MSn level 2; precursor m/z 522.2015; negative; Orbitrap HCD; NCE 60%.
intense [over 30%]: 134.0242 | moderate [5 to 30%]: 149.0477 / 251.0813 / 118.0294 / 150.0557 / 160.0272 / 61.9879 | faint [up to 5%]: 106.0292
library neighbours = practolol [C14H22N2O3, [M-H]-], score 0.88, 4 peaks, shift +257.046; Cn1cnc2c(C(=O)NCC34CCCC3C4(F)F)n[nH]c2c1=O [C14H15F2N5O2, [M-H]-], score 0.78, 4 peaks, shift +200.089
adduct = [M-H]-
formula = C31H29N3O5
precursor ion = C31H28N3O5-
fragments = 251.0813 C15H11N2O2-, 149.0477 C8H7NO2-, 134.0242 C7H4NO2-
smiles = c1c(C2Nc3cccc(O)c3C(=O)N2Cc2ccccc2)ccc(OC)c1COc1ccc(NC(C)=O)cc1
